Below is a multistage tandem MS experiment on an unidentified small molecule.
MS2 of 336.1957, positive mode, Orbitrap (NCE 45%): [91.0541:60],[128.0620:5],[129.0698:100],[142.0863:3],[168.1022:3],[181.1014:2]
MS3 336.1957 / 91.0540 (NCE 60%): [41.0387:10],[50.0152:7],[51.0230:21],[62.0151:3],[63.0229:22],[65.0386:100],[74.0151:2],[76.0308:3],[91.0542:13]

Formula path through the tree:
C22H26NO2+, minus C15H19NO2 gives C7H7+
{"adduct": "[M+H]+", "formula": "C22H25NO2", "class": "Diphenylmethanes", "smiles": "O=C(O)C1CCCN(CCC=C(c2ccccc2)c2ccccc2)C1"}
